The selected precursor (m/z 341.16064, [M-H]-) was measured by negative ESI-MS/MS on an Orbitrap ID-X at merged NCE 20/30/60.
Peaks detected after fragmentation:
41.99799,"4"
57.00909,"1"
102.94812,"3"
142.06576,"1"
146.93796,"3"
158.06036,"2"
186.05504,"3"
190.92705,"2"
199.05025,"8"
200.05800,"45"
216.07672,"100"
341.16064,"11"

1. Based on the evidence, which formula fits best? C18H22N4O3
2. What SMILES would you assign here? Cc1onc(-c2ccccc2)c1C(=O)NNC(=O)NC1CCCCC1
